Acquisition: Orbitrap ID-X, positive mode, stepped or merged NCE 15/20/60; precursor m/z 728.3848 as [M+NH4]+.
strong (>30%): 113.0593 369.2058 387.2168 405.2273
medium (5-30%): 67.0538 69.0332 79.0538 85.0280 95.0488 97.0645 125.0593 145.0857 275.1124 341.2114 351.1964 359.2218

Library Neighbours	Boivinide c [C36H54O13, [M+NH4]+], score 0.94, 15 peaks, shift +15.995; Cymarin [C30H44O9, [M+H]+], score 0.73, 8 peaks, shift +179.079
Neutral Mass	710.3514
Formula	C36H54O14
Rdbe	10
Np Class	Terpenoids / Steroids
Smiles	COC1CC(OC2CCC3(C=O)C4CCC5(C)C(C6=CC(=O)OC6)CCC5(O)C4CCC3(O)C2)OC(C)C1OC1OC(CO)C(O)C(O)C1O
Name	Strophanthin K
Reported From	Strophanthus kombe, Adonis tianschanica, Adonis mongolica
